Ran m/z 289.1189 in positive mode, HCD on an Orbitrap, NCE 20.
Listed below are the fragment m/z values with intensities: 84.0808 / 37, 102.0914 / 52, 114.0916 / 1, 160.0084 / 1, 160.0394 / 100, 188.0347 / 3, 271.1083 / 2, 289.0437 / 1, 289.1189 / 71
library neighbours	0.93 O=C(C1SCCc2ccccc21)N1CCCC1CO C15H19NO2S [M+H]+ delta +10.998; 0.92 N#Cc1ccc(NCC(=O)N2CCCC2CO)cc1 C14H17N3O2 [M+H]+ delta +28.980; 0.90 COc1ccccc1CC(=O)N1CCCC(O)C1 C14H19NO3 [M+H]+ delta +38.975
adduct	[M+H]+
formula	C15H16N2O4
precursor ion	C15H17N2O4+
smiles	CCC1(O)CN(C(=O)CN2C(=O)c3ccccc3C2=O)C1
